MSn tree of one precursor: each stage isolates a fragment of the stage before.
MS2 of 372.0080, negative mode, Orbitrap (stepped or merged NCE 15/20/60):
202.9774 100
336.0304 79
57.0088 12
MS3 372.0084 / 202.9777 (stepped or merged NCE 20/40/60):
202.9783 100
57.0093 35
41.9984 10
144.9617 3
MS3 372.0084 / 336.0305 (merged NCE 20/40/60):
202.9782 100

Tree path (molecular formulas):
C15H13Cl3N3O2-, minus C8H8ClNO gives C7H5Cl2N2O-
C15H13Cl3N3O2-, minus ClH gives C15H12Cl2N3O2-
Adduct: [M+Cl]-
Formula: C15H13Cl2N3O2
Smiles: Cc1cccc(NC(=O)NNC(=O)c2ccc(Cl)c(Cl)c2)c1
